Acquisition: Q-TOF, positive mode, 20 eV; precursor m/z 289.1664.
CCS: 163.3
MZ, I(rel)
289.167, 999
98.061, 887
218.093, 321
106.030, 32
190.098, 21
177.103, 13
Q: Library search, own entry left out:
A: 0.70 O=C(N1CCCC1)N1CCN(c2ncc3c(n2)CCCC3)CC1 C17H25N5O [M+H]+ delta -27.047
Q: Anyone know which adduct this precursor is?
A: [M+H]+
Q: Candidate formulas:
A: C15H20N4O2 (+1.7 ppm), C12H21FN4O3 (-2.2 ppm), C9H22F2N4O4 (-6.2 ppm), C10H20F4N4O (+6.2 ppm), C8H17FN10O (+7.1 ppm); 15 CHNOPSFCl formulas within 10 ppm
Q: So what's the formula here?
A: C15H20N4O2
Q: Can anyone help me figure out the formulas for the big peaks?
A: 218.093 C11H12N3O2+, 106.030 C6H4NO+, 98.061 C5H8NO+
Q: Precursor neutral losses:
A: C4H9N (pyrrolidine) to 218.093
Q: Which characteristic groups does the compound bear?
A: amide; urea; pyridine; piperazine; pyrrolidine
Q: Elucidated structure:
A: O=C(c1ccccn1)N1CCN(C(=O)N2CCCC2)CC1
Q: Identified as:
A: 1-(pyridine-2-carbonyl)-4-(pyrrolidine-1-carbonyl)piperazine
